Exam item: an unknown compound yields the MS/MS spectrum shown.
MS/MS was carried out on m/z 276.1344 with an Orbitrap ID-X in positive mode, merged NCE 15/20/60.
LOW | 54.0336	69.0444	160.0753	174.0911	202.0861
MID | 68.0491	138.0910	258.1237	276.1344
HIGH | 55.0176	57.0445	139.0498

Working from [M+H]+: M = 276.1344 - 1.0073 = 275.1271 Da.
5 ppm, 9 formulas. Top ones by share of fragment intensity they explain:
C14H17N3O3 +0.5 ppm, 100%
C9H18ClN7O +3.6 ppm, 100%
C11H18FN3O4 -3.7 ppm, 96%
C8H18N7O2P +4.2 ppm, 89%
Tied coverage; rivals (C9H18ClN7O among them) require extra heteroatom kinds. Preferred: C14H17N3O3, +0.5 ppm, RDBE 8.
Annotated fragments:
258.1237 C14H16N3O2+, loss of water (H2O)
139.0498 C6H7N2O2+, loss of C8H11NO
138.0910 C8H12NO+, loss of C6H6N2O2
57.0445 C2H5N2+, loss of C12H13NO3
55.0176 C3H3O+, loss of C11H15N3O2
Verdict: CCc1ccc(O)c(NC(=O)CCc2nc(C)no2)c1 (formula C14H17N3O3).
